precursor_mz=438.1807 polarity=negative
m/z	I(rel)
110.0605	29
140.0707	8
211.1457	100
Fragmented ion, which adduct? [M+HCOO]-. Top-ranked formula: C20H28ClN3O3. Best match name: 7-acetyl-N-[2-(4-chlorophenyl)ethyl]-3-oxa-7,10-diazaspiro[5.6]dodecane-10-carboxamide. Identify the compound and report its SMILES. O=C(C)N1CCN(C(=O)NCCc2ccc(Cl)cc2)CCC12CCOCC2. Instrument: Bruker timsTOF Pro 2. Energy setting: 40 eV. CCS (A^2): 216.2.
